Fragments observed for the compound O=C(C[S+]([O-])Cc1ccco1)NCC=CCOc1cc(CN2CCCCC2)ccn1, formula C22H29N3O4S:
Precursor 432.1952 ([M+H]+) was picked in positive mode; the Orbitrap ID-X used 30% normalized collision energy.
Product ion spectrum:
**tall (over 30%)** 159.0345 [C6H9NO2S+],193.1332 [C11H17N2O+]
**medium (5 to 30%)** 81.0333 [C5H5O+],240.0685 [C11H14NO3S+],351.1601
**short (up to 5%)** 70.0650 [C4H8N+],111.0677 [C6H9NO+],192.1255 [C11H16N2O+]
